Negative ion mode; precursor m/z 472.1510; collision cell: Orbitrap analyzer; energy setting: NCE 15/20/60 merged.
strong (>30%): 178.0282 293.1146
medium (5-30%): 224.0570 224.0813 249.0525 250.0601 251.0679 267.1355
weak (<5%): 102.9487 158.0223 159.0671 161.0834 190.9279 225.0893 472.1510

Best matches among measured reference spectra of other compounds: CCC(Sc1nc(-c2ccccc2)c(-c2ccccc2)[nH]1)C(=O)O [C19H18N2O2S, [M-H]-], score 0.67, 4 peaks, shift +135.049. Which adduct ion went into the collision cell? [M-H]-. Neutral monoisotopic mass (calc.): 473.1587. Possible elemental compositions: C22H19F4N7O (-0.9 ppm), C27H21F6N (+1.0 ppm), C20H24F4N5O2P (-4.4 ppm); 138 CHNOPSFCl formulas within 5 ppm. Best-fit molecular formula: C22H19F4N7O. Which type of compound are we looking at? Azoles / Pyrazoles. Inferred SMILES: CC(C)n1nc(-c2ccc(NC(=O)Nc3cc(C(F)(F)F)ccc3F)cc2)c2c(N)ncnc21. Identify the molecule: AD80.
